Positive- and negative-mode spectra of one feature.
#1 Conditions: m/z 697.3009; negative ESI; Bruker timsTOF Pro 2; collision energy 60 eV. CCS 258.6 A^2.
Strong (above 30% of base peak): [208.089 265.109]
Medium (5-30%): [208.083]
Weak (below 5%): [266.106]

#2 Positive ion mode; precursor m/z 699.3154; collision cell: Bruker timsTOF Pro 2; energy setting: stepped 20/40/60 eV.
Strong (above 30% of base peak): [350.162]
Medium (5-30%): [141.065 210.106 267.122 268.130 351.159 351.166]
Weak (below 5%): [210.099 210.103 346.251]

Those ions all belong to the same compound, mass 349.1541 from 697.3009 as [2M-H]-, 349.1541 from 699.3154 as [2M+H]+.
Question: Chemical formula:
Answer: C19H19N5O2
Question: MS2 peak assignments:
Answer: from the [2M+H]+ precursor, 350.162 C19H20N5O2+, 267.122 C15H15N4O+, 210.103 C13H12N3+, 141.065 C6H9N2O2+
Question: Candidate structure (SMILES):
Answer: O=C(CNC(=O)NC1CC1)Nc1cccc(-c2nc3ccccc3[nH]2)c1
